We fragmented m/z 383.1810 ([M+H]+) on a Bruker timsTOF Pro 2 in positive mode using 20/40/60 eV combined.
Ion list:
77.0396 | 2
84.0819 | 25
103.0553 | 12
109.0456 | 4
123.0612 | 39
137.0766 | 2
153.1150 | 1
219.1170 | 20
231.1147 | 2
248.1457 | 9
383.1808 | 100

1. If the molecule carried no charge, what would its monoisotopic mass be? 382.1726
2. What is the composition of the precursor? C19H28FN2O3S+
3. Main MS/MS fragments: 123.0612 C8H8F+, 109.0456 C7H6F+, 84.0819 C5H10N+
4. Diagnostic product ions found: 109.0456 = fluorobenzyl; 84.0819 = tetrahydropyridinium (piperidine type)
5. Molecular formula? C19H27FN2O3S
6. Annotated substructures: amide; tertiary amine; benzene ring; piperidine; aryl fluoride
7. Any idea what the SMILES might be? CC(CC(=O)N1CCC(N2CCS(=O)(=O)CC2)CC1)c1ccccc1F
8. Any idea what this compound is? 4-{1-[3-(2-fluorophenyl)butanoyl]piperidin-4-yl}-1lambda6-thiomorpholine-1,1-dione
